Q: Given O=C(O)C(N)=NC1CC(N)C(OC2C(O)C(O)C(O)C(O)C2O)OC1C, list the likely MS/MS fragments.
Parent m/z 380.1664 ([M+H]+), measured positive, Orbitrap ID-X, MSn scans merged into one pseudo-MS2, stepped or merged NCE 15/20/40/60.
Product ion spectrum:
strong (>30%): 43.0178 [C2H3O+] 70.0649 [C4H8N+] 112.0756 [C6H10NO+] 200.1030 [C8H14N3O3+]
medium (5-30%): 53.0385 [C4H5+] 156.1131 [C7H14N3O+]
weak (<5%): 45.0447 [CH5N2+] 59.0603 [C2H7N2+] 83.0602 [C4H7N2+] 98.0599 [C5H8NO+] 336.1764 [C13H26N3O7+] 380.1664 [C14H26N3O9+]
